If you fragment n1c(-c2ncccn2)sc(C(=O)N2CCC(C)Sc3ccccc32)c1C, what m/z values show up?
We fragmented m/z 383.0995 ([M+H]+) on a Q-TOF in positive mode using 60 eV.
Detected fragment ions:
mass/charge	70.995	79.030	106.041	109.011	123.002	124.010	134.072	136.010	136.022	137.022	152.018	162.038	164.017	176.029	177.037	178.044	204.023	267.071	295.065	311.042
intensity	0.082	0.036	0.370	0.162	0.061	0.031	0.034	0.198	1.000	0.073	0.186	0.127	0.038	0.481	0.213	0.304	0.305	0.211	0.048	0.064
annotation	C3H3S+	C4H3N2+	-	C6H5S+	C5H3N2S+	C5H4N2S+	-	C6H4N2S+	C7H6NS+	-	C7H6NOS+	C9H8NS+	C8H6NOS+	C8H6N3S+	C10H9OS+	C8H8N3S+	C9H6N3OS+	C14H11N4S+	C15H11N4OS+	C15H11N4S2+
Collision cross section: 185.5
